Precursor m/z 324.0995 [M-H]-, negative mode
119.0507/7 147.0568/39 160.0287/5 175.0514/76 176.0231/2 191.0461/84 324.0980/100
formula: C17H15N3O4
name: 3-methoxy-N-[4-(4-methoxyphenyl)-1,2,5-oxadiazol-3-yl]benzamide
smiles: COc1ccc(-c2nonc2NC(=O)c2cccc(OC)c2)cc1
instrument: Bruker timsTOF Pro 2
collision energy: 20 eV
ccs: 179.4
